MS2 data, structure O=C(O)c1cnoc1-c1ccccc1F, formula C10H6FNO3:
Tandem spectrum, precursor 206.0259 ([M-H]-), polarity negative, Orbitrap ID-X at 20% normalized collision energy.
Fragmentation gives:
high (above 30% of base peak) at m/z 162.0354 [C9H5FNO-] 65.9981 [C3NO-].
mid (5-30%) at m/z 186.0189 [C10H4NO3-] 142.0293 [C9H4NO-] 135.0247.
low (below 5%) at m/z 134.0406 [C8H5FN-].
